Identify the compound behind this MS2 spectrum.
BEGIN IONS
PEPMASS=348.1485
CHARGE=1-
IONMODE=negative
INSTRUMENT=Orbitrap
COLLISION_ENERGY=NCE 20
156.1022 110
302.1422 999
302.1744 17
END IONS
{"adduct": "[M+HCOO]-", "formula": "C14H25NO4S", "groups": "carboxylic acid, sulfonamide, piperidine", "smiles": "O=C(O)CCC1CCCN(S(=O)(=O)CCC2CCC2)C1"}
